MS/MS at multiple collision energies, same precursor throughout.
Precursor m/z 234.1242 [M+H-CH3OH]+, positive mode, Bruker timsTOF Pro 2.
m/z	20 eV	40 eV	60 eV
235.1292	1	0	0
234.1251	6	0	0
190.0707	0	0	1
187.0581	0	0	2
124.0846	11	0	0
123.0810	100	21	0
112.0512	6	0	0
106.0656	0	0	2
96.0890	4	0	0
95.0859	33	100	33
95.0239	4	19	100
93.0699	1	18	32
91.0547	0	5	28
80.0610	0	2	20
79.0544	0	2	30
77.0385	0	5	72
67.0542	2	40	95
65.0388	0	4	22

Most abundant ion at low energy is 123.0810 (C8H11O+); at high energy it is 95.0239 (C4H3N2O+).
1. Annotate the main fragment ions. 123.0810 C8H11O+; 95.0859 C7H11+; 95.0239 C4H3N2O+; 93.0699 C7H9+; 91.0547 C7H7+; 80.0610 C6H8+; 79.0544 C6H7+; 77.0385 C6H5+
2. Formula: C13H19N3O3
3. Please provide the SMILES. COC(=O)C1CCCCCC1NC(=O)c1cc[nH]n1
